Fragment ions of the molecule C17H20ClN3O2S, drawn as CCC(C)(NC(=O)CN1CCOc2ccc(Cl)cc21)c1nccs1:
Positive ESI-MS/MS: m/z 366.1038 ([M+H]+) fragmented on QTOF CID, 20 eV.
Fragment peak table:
|Mass|height|
|---|---|
|140.053|999|
|169.080|22|
|182.037|630|
|197.075|22|
|227.059|95|
|366.105|523|
CCS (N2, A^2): 178.3
